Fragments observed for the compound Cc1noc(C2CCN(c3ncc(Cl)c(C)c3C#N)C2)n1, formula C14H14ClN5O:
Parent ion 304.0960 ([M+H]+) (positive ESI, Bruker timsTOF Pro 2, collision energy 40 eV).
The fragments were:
80.0506 (107), 125.0716 (296, C6H9N2O+), 151.0064 (698, C7H4ClN2+), 153.0224 (147, C7H6ClN2+), 168.0334 (96, C7H7ClN3+), 178.0181 (264, C8H5ClN3+), 180.0329 (999, C8H7ClN3+), 183.0799 (142), 191.0368 (78), 203.0377 (403, C11H8ClN2+), 204.0365 (130), 205.0403 (126), 218.0487 (424, C11H9ClN3+), 220.0645 (380, C11H11ClN3+), 230.0491 (514), 246.0440 (446, C12H9ClN3O+)
Collision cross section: 167.3
